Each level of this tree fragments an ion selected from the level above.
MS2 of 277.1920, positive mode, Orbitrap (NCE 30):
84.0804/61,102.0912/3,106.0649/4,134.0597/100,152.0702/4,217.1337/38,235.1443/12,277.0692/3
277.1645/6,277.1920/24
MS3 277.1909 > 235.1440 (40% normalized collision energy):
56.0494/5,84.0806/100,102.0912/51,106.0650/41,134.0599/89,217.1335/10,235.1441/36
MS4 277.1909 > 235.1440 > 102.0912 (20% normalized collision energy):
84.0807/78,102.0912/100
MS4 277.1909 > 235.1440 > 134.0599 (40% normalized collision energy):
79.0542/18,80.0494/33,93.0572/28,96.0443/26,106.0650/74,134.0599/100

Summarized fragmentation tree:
C16H25N2O2+ -(C3H6)-> C13H19N2O2+ -(C8H7NO)-> C5H12NO+
C16H25N2O2+ -(C3H6)-> C13H19N2O2+ -(C5H11NO)-> C8H8NO+
{"adduct": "[M+H]+", "formula": "C16H24N2O2", "smiles": "CC(C)OC1CCN(C(=O)CCc2cccnc2)CC1"}
